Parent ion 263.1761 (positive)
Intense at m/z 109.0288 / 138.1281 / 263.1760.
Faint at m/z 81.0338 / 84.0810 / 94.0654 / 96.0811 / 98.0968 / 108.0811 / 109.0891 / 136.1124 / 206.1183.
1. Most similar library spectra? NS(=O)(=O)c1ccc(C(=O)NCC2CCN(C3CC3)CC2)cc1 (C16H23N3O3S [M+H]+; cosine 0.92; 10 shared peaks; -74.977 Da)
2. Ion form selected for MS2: [M+H]+
3. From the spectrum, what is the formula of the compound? C15H22N2O2
4. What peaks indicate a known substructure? 84.0810 = tetrahydropyridinium (piperidine type)
5. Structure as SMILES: Cc1ccoc1C(=O)NCC1CCN(C2CC2)CC1
6. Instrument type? Bruker timsTOF Pro 2
7. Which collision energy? stepped 20/40/60 eV
8. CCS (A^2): 158.6
